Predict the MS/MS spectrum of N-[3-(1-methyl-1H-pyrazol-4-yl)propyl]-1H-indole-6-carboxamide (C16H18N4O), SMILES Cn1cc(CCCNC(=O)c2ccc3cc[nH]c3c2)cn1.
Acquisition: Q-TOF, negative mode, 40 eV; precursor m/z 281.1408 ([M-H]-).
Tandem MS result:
  116.050 100 <C8H6N->
  171.056 28 <C10H7N2O->
  115.042 21 <C8H5N->
  185.072 17 <C11H9N2O->
  281.142 15 <C16H17N4O->
  141.046 8 <C9H5N2->
  159.056 7 <C9H7N2O->
